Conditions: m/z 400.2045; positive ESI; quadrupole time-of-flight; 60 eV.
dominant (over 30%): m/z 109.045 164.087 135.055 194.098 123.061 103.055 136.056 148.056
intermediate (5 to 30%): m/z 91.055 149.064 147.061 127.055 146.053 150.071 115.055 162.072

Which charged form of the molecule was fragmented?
[M+H]+
Possible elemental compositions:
C14H25N9O5 (-1.6 ppm), C22H26FN3O3 (+3.5 ppm), C18H25N9S (+4.7 ppm), C19H30ClF4NO (+5.1 ppm), C14H25F4N7O2 (-8.4 ppm); 76 CHNOPSFCl formulas within 10 ppm
Best-fit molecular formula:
C22H26FN3O3
Any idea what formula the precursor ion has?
C22H27FN3O3+
What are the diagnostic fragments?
109.045 = fluorobenzyl; 91.055 = benzyl/tropylium
Structure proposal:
NC(=O)CCN(Cc1ccccc1)C(=O)CN1CCOC(c2ccc(F)cc2)C1
